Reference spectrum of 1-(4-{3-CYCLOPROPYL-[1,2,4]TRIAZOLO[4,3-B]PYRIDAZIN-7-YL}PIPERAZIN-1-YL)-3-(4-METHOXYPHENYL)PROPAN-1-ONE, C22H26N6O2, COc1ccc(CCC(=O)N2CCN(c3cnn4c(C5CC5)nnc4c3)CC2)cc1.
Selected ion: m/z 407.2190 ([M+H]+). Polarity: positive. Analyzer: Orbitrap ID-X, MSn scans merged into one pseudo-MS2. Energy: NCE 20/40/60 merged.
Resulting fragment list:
strong (>30%): 78.046 121.065 407.219
medium (5-30%): 70.065 77.039 91.054 95.049 134.071 188.093 202.109 218.140 245.151
